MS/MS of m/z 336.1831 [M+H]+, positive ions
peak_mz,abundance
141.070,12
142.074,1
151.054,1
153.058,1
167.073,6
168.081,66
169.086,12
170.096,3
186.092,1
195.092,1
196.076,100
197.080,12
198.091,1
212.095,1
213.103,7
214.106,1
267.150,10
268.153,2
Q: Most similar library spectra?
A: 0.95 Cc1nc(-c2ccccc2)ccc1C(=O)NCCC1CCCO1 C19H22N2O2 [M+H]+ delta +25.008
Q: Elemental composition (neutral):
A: C19H21N5O
Q: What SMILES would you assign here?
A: Cc1nc(-c2ccccc2)ccc1C(=O)NC(C)C(C)n1cncn1
Q: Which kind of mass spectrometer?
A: Bruker timsTOF Pro 2
Q: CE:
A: 40 eV
